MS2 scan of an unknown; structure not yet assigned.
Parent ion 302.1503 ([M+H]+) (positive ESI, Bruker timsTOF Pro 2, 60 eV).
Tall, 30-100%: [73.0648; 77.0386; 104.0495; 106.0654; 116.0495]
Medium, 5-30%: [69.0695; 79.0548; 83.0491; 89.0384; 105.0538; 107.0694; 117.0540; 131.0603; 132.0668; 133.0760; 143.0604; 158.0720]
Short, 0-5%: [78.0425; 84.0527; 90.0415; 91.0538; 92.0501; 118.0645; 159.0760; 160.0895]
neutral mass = 301.1426
precursor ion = C16H20N3O3+
fragments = 158.0720 C9H8N3+; 83.0491 C5H7O+; 77.0386 C6H5+; 73.0648 C4H9O+; 69.0695 C5H9+
diagnostic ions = 77.0386 = phenyl
formula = C16H19N3O3
smiles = CC(C)(CC(=O)O)CC(=O)Nc1cnn(-c2ccccc2)c1
